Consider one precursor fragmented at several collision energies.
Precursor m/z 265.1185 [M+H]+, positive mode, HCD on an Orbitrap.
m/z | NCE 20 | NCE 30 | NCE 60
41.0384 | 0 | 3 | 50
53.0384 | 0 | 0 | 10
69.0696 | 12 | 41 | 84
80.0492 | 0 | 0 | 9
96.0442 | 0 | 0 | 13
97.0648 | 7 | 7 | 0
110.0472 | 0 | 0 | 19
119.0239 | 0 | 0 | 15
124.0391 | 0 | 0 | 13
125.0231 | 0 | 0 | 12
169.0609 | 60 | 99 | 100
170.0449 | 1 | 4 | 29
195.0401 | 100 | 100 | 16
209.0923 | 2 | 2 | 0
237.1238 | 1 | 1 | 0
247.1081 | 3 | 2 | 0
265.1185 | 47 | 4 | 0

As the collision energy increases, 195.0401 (C8H7N2O4+) gives way to 169.0609 (C7H9N2O3+) as the dominant ion.
Q: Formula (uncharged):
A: C13H16N2O4
Q: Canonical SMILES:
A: COC(=O)c1cnc(NC(=O)C(C)C2CC2)c(O)c1
